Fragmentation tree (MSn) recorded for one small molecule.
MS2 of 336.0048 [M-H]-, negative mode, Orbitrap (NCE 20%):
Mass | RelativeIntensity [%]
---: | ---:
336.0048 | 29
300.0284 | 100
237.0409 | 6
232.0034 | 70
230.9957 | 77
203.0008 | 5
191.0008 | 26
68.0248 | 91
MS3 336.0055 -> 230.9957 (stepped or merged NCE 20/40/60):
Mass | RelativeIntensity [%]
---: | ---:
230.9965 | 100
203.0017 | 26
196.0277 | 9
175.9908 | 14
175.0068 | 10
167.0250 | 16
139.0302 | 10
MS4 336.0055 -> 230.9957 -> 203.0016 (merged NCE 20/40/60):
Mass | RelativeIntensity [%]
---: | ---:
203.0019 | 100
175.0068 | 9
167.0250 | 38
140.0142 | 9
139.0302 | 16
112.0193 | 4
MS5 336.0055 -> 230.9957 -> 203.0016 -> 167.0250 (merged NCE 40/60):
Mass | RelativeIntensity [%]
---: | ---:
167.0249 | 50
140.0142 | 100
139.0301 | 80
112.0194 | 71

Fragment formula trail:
C13H8Cl2N5O2- -(C2H4ClN3)-> C11H4ClN2O2- -(CO)-> C10H4ClN2O- -(ClH)-> C10H3N2O-
- Provide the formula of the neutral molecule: C13H9Cl2N5O2
- Translate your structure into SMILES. Cc1onc(-c2c(Cl)cccc2Cl)c1C(=O)Nn1cnnc1
